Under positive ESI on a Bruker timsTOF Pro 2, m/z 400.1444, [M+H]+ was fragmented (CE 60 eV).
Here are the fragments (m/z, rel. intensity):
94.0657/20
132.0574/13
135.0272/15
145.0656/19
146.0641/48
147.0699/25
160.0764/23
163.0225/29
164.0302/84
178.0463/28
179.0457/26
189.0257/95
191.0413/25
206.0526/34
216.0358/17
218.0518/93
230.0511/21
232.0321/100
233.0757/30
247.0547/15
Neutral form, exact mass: 399.1365. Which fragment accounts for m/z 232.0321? C9H6N5OS+. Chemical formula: C19H21N5O3S. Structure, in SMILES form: COc1ccc(C)cc1-c1csc(NC(=O)c2cn(CC3(C)COC3)nn2)n1.
